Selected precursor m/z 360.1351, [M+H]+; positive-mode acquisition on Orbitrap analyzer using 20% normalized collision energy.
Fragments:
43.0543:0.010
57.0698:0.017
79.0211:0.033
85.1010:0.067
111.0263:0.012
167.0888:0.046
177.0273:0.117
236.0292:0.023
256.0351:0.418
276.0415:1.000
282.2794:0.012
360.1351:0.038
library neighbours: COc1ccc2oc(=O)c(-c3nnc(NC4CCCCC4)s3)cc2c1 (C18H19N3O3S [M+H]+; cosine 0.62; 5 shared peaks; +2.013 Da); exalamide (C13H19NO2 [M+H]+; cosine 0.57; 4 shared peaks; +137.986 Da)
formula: C16H20F3N3OS
fragments: 276.0415 C10H9F3N3OS+; 256.0351 C10H8F2N3OS+; 177.0273 C6H4F3N2O+; 167.0888 C10H15S+; 85.1010 C6H13+
class: Organoheterocyclic compounds > Azoles > Pyrazoles
smiles: CC(C)CC(C)c1sccc1NC(=O)c1cn(C)nc1C(F)(F)F
name: Penthiopyrad
